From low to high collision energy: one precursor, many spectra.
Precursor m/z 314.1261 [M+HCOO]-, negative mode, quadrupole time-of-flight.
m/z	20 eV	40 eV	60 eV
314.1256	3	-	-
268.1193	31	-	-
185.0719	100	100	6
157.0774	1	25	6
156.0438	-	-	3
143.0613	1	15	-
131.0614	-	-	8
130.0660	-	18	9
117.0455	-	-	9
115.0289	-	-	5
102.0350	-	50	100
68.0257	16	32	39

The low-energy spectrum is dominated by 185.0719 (C11H9N2O-), the high-energy spectrum by 102.0350 (C7H4N-).
formula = C14H15N5O
smiles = N#Cc1ccc(N2CCC(O)(Cn3ccnn3)C2)cc1
